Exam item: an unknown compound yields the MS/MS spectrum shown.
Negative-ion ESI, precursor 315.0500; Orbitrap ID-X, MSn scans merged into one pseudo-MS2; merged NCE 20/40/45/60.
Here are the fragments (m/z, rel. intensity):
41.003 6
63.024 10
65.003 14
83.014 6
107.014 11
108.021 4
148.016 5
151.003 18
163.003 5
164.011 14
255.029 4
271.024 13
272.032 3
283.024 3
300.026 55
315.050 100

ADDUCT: [M-H]-
NEUTRAL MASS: 316.0583
PRECURSOR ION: C16H11O7-
FRAGMENTS: 300.026 C15H8O7-, 271.024 C14H7O6-, 164.011 C8H4O4-, 163.003 C8H3O4-, 151.003 C7H3O4-, 148.016 C8H4O3-, 107.014 C6H3O2-, 63.024 C5H3-
NEUTRAL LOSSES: CH3 (a methyl radical) to 300.026
DIAGNOSTIC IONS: 151.003 = flavonoid A-ring RDA ion (1,3A-)
FORMULA: C16H12O7
RDBE: 11
CLASS: Flavones
NP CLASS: Shikimates and Phenylpropanoids; Flavonoids
GROUPS: phenol; methoxy; benzene ring
SMILES: COc1cc(-c2oc3cc(O)cc(O)c3c(=O)c2O)ccc1O
NAME: Isorhamnetin
REPORTED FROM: Ginkgo biloba, Hippophae rhamnoides and 143 more
